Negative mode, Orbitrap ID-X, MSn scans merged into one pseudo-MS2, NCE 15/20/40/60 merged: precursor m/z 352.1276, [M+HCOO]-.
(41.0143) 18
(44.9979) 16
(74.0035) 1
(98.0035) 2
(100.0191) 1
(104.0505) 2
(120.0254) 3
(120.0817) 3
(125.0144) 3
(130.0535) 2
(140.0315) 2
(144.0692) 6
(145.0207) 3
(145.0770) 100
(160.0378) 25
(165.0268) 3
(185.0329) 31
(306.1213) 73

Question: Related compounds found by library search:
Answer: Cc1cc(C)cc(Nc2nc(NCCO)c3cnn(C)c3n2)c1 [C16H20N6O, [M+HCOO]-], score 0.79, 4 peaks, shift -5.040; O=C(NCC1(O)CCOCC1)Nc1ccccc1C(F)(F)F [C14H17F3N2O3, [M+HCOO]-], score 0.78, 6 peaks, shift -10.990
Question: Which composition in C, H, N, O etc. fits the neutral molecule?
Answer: C16H16F3N3
Question: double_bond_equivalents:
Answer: 9
Question: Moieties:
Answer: aniline nitrogen; guanidine; benzene ring; trifluoromethyl
Question: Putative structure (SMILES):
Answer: Cc1cc(C)cc(NC(N)=Nc2ccccc2C(F)(F)F)c1
Question: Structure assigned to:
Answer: 1A-116
